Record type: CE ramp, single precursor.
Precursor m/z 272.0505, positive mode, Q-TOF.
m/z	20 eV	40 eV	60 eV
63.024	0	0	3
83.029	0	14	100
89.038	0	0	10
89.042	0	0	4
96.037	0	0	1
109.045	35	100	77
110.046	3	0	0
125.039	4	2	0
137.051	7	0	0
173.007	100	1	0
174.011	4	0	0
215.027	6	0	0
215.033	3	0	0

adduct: [M+H]+
fragments: 173.007 C7H6FO2S+, 109.045 C7H6F+, 89.038 C7H5+
formula: C10H10FN3O3S
smiles: Cc1cc(F)ccc1S(=O)(=O)Nc1nonc1C
